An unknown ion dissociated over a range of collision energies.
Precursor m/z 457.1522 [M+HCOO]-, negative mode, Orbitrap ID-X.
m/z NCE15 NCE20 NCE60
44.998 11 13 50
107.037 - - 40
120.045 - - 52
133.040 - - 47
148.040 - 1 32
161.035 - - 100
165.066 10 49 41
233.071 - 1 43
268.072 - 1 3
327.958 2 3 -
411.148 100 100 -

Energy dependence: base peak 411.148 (C24H19N4O3-) at low CE -> 161.035 (C8H5N2O2-) at high CE.
FRAGMENTS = 411.148 C24H19N4O3-, 161.035 C8H5N2O2-, 148.040 C8H6NO2-, 133.040 C7H5N2O-, 120.045 C7H6NO-
FORMULA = C24H20N4O3
SMILES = O=C(CN1C(=O)c2cccnc2Oc2ccccc21)NCCc1c[nH]c2ccccc12
